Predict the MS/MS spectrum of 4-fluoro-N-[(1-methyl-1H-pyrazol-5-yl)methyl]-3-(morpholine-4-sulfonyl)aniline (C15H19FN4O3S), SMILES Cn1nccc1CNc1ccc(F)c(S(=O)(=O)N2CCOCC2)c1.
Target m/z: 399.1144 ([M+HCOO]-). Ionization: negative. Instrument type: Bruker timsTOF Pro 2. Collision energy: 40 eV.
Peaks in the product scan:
81.045 (34, C4H5N2-), 122.040 (22, C7H5FN-), 135.031 (19), 137.027 (6), 150.023 (74, C4H8NO3S-), 182.999 (12), 186.003 (20, C7H5FNO2S-), 203.086 (46), 207.091 (8), 251.052 (9), 271.056 (87, C11H12FN2O3S-), 353.109 (100, C15H18FN4O3S-)
Ion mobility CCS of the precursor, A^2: 185.7
